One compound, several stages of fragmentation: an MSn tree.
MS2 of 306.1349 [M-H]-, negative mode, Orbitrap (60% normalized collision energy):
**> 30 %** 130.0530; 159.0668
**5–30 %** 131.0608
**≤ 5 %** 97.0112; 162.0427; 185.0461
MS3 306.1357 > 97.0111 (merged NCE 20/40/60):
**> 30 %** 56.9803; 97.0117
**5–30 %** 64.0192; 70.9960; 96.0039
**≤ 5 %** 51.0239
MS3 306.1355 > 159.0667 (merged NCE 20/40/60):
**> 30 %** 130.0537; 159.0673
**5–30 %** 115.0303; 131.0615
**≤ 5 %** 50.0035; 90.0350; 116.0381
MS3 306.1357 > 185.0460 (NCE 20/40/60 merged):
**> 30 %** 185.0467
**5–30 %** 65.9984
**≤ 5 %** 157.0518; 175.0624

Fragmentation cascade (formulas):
C17H16N5O- -(C9H9NO)-> C8H7N4-
C17H16N5O- -(C8H11N)-> C9H5N4O-
Formula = C17H17N5O
Smiles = Cc1cc(C)cc(NC(=O)Cc2nc(-c3ccccn3)n[nH]2)c1
Name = N~1~-(3,5-DIMETHYLPHENYL)-2-[3-(2-PYRIDYL)-1H-1,2,4-TRIAZOL-5-YL]ACETAMIDE
